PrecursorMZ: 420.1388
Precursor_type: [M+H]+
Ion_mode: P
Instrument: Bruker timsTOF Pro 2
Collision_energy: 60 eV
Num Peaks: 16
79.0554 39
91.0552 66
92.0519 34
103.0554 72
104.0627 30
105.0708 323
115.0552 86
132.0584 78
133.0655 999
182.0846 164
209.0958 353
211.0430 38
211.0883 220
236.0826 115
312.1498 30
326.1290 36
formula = C23H21N3O3S
smiles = CCc1ccc(S(C)(=O)=O)cc1C(=O)Nc1ccc(-c2nc3ccccc3[nH]2)cc1
